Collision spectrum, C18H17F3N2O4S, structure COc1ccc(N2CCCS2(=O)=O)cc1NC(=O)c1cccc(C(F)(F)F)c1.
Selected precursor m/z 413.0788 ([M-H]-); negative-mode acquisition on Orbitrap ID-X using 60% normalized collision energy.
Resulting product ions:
63.962	7
145.026	10
161.035	100
187.050	6
277.059	2
280.058	2
289.059	3
305.053	4
306.061	32
307.069	15
321.085	12
333.085	8
